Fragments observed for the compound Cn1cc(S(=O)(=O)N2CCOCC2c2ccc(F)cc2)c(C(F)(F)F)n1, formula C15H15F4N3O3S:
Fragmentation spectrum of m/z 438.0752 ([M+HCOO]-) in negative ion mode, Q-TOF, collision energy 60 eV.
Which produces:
    m/z (Th)    Abundance
=========================
     109.021           25
     134.009           25
     149.025           22
     149.033          100
     149.040           40
